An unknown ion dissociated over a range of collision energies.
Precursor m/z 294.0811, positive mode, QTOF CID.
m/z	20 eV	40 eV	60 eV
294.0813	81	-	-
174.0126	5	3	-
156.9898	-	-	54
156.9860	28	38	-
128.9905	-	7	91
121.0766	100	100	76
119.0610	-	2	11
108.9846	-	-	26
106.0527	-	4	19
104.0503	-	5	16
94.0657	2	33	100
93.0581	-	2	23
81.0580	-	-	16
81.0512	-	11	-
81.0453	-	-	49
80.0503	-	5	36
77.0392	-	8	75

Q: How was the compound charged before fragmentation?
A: [M+H]+
Q: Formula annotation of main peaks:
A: 156.9860 C7H3ClFO+, 128.9905 C6H3ClF+, 121.0766 C7H9N2+, 106.0527 C6H6N2+, 81.0580 C5H7N+
Q: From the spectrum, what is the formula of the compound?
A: C14H13ClFN3O
Q: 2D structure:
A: O=C(NC1CCc2[nH]ncc2C1)c1cc(F)ccc1Cl
Q: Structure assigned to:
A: 2-chloro-5-fluoro-N-(4,5,6,7-tetrahydro-1H-indazol-5-yl)benzamide
